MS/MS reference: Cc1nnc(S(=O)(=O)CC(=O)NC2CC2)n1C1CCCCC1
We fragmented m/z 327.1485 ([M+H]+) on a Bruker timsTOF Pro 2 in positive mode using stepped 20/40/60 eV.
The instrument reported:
83.025 <21>,
83.087 <24>,
84.057 <139>,
96.057 <25>,
140.047 <21>,
146.003 <153>,
188.013 <595>,
227.061 <22>,
245.071 <999>,
270.091 <25>,
327.149 <83>
